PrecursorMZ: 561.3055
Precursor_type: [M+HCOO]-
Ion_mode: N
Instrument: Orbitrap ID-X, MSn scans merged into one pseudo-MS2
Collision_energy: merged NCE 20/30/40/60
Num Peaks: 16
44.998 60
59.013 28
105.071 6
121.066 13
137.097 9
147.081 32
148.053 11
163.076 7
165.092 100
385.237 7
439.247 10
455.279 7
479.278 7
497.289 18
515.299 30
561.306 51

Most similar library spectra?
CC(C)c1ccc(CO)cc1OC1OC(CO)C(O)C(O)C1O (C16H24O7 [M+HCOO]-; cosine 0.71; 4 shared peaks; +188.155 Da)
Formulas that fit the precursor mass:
C28H50Cl2N2S (+0.2 ppm), C18H45ClN10O3S (-2.4 ppm), C30H44O7 (-2.7 ppm), C29H45ClN4S (+3.8 ppm); 83 CHNOPSFCl formulas within 5 ppm
Formula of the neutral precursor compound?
C30H44O7
